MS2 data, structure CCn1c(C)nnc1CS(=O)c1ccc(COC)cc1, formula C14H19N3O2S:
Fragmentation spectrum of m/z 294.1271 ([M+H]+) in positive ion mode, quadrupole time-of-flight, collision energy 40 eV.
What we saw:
strong (>30%): 125.0954 124.0877 [C6H10N3+] 97.0642
weak (<5%): 110.0720 [C5H8N3+]
